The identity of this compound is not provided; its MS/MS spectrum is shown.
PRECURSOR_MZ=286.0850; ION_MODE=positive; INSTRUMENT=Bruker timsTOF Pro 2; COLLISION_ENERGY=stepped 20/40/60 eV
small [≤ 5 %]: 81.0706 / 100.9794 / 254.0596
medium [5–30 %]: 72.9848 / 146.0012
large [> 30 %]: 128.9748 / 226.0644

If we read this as [M+H]+, the neutral should be 286.0850 - 1.0073 = 285.0777 Da.
Elemental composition C13H16ClNO4 (+3.3 ppm, RDBE 6), picked from 37 formulas within 10 ppm.
The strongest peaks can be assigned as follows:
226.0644 C11H13ClNO2+, loss of C2H4O2
146.0012 C5H5ClNO2+, loss of C8H12O2
128.9748 C5H2ClO2+, loss of C8H15NO2
81.0706 C6H9+, loss of C7H8ClNO4
72.9848 C3H2Cl+, loss of C10H15NO4
Give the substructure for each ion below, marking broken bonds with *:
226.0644 *C1(NC(=O)c2ccc(Cl)o2)CCCCC1
146.0012 *NC(=O)c1ccc(Cl)o1
128.9748 *C(=O)c1ccc(Cl)o1
81.0706 *C1(*)CCCCC1
Here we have methyl 1-(5-chlorofuran-2-amido)cyclohexane-1-carboxylate, C13H16ClNO4, whose SMILES is COC(=O)C1(NC(=O)c2ccc(Cl)o2)CCCCC1.
